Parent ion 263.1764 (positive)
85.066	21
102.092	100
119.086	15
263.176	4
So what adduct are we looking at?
[M+H]+
Formulas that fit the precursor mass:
C14H27ClO2 (-3.2 ppm), C15H22N2O2 (+3.8 ppm), C10H23ClN6 (+7.1 ppm); 8 CHNOPSFCl formulas within 10 ppm
From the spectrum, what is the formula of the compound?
C15H22N2O2
Assign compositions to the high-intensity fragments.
119.086 C9H11+, 102.092 C5H12NO+, 85.066 C5H9O+
Resolved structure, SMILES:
CCc1ccccc1CNC(=O)NC1CCOCC1
Instrument:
Bruker timsTOF Pro 2
Energy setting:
20 eV
Collision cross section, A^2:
161.2
